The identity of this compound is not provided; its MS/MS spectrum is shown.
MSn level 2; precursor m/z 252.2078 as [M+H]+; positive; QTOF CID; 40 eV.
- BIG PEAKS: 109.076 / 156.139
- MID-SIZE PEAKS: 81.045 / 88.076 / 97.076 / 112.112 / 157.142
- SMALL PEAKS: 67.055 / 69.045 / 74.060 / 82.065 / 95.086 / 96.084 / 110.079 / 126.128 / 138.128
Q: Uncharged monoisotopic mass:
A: 251.1998
Q: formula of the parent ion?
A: C14H26N3O+
Q: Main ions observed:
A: 156.139 C9H18NO+, 126.128 C8H16N+, 112.112 C7H14N+, 109.076 C6H9N2+, 97.076 C5H9N2+, 95.086 C7H11+, 88.076 C4H10NO+, 81.045 C4H5N2+
Q: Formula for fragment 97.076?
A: C5H9N2+
Q: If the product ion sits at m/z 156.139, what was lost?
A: C5H8N2
Q: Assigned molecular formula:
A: C14H25N3O
Q: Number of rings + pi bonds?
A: 4
Q: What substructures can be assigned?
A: alcohol; tertiary amine; piperidine; imidazole
Q: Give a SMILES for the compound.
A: CC1(C)CCC(CO)N(Cc2nccn2CC)C1
